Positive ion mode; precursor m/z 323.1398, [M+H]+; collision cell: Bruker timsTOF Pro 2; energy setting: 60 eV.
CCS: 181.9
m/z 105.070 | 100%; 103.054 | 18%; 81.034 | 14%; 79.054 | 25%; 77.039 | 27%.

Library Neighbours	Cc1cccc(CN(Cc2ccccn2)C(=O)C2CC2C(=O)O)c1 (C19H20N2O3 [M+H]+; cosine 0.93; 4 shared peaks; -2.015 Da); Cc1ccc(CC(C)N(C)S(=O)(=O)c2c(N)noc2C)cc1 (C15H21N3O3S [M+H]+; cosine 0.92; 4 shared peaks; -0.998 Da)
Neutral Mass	322.1317
Candidate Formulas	C19H18N2O3 (+2.4 ppm), C13H20F2N2O5 (-4.7 ppm), C15H22F3O2P (+4.9 ppm), C12H15FN8O2 (+7.2 ppm); 47 CHNOPSFCl formulas within 10 ppm
Formula	C19H18N2O3
Fragments	105.070 C8H9+, 103.054 C8H7+, 81.034 C5H5O+, 79.054 C6H7+, 77.039 C6H5+
Diagnostic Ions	77.039 = phenyl
Smiles	n1(Cc2cccc(C)c2)cccc(C(=O)NCc2ccoc2)c1=O
